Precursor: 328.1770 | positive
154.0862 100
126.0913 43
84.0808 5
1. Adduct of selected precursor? [M+H]+
2. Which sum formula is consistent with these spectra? C17H21N5O2
3. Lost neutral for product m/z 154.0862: C9H10N4
4. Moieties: amide, benzene ring, piperidine
5. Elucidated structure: CC(=O)N1CCCCC1C(=O)NCc1cccc(-n2cncn2)c1
6. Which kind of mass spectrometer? Orbitrap ID-X
7. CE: 20% (normalized)
